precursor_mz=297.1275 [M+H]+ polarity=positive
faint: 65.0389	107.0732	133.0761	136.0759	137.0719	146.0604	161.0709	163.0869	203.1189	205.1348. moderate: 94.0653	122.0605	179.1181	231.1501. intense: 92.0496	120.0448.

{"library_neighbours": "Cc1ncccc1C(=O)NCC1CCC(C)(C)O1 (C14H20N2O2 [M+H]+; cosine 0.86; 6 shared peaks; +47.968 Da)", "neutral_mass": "296.1195", "formula": "C14H20N2O3S", "fragments": "122.0605 C7H8NO+, 120.0448 C7H6NO+, 92.0496 C6H6N+", "rdbe": "6", "smiles": "CCCN(C(=O)c1ccc(C)nc1)C1CCS(=O)(=O)C1", "name": "N-(1,1-dioxo-1lambda6-thiolan-3-yl)-6-methyl-N-propylpyridine-3-carboxamide", "instrument": "Bruker timsTOF Pro 2", "collision_energy": "40 eV", "ccs": "170.1"}
